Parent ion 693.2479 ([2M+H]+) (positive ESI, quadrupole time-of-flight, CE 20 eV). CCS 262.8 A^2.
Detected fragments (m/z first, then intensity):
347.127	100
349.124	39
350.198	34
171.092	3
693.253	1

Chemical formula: C17H19ClN4O2. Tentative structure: Cc1c(NC(=O)CC2CCCC(=O)N2)cnn1-c1cccc(Cl)c1.
